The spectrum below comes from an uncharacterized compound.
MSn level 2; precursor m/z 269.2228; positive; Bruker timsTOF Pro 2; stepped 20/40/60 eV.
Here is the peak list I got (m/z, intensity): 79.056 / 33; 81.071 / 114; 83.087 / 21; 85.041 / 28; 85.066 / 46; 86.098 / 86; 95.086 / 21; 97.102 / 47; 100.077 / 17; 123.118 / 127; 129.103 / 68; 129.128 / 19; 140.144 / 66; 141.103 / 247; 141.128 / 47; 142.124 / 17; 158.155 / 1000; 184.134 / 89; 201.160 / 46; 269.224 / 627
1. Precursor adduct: [M+H]+
2. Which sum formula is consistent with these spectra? C15H28N2O2
3. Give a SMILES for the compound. C1(CNC(=O)NCC2CC2C)CCOC1C(C)(C)C
